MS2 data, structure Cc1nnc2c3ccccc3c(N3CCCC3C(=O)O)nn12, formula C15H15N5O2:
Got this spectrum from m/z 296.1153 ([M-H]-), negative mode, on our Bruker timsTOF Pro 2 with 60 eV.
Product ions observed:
# MID [5-30%]
154.0525, 155.0601, 184.0667
# HIGH [30-100%]
113.0279, 114.0357, 139.0297, 140.0377, 183.0677
CCS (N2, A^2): 172.5
